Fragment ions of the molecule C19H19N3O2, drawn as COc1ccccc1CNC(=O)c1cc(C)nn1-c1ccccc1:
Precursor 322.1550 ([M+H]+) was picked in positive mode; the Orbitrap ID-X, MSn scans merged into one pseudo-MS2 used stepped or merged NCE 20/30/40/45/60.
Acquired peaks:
<peaks>
51.023 (4)
63.023 (4)
65.038 (69)
77.038 (4)
89.038 (7)
91.054 (100)
93.070 (13)
94.041 (3)
95.049 (3)
107.049 (2)
109.065 (15)
116.049 (6)
117.057 (3)
118.065 (2)
119.060 (8)
121.065 (82)
159.092 (11)
185.071 (20)
214.097 (3)
322.155 (68)
</peaks>
